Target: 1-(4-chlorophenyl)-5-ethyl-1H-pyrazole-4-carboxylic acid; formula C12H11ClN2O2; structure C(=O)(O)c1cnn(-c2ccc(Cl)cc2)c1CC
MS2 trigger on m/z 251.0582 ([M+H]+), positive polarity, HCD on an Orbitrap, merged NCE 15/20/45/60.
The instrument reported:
30-100%:
251.058 [C12H12ClN2O2+]
5-30%:
117.057	129.010	130.065	138.010	139.006	179.037 [C9H8ClN2+]	207.068 [C11H12ClN2+]
0-5%:
152.026	166.042	191.037 [C10H8ClN2+]	192.045 [C10H9ClN2+]
